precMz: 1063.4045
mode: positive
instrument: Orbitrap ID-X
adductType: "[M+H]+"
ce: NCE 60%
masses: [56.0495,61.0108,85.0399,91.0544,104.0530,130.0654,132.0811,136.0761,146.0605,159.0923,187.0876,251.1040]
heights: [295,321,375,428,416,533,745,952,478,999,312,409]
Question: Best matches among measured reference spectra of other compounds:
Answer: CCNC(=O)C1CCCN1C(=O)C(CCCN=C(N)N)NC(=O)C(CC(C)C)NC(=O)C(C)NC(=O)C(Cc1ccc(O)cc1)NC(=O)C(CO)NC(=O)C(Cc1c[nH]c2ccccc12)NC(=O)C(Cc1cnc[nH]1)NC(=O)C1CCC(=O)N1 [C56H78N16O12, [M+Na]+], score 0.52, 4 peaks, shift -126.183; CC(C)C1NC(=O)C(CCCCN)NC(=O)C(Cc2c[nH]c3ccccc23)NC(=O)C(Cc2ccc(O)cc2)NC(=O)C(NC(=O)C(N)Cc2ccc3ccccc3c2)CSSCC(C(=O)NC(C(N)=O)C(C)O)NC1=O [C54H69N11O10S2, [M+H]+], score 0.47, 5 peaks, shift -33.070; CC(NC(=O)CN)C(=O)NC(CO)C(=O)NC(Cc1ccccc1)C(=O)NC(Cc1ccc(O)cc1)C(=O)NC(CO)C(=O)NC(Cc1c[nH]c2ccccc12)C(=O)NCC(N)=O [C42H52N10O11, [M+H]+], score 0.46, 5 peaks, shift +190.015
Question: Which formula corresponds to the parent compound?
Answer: C49H62N10O13S2
Question: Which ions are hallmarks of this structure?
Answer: 159.0923 = tryptophan immonium; 136.0761 = tyrosine immonium; 130.0654 = indolylmethyl (quinolinium); 91.0544 = benzyl/tropylium
Question: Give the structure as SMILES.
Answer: CSCCC(NC(=O)C(Cc1ccc(O)cc1)NC(=O)C(N)CC(=O)O)C(=O)NCC(=O)NC(Cc1c[nH]c2ccccc12)C(=O)NC(CCSC)C(=O)NC(CC(=O)O)C(=O)NC(Cc1ccccc1)C(N)=O
